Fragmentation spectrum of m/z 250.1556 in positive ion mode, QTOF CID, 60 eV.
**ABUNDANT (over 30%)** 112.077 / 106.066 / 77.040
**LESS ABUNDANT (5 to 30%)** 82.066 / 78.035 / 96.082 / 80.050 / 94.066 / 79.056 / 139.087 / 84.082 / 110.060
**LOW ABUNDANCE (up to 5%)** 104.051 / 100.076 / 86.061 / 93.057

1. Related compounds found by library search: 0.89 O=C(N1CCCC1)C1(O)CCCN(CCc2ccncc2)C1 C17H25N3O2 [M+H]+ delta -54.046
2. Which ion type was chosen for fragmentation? [M+H]+
3. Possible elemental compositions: C10H20FN3O3 (-2.2 ppm), C13H19N3O2 (+2.4 ppm), C11H24NO3P (-4.2 ppm), C12H24ClNO2 (-4.9 ppm), C8H20ClN7 (+5.8 ppm)
4. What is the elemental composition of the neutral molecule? C13H19N3O2
5. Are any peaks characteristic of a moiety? 84.082 = tetrahydropyridinium (piperidine type)
6. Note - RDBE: 6
7. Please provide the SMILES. c1(CCN2CCCC(O)(C(N)=O)C2)ccncc1
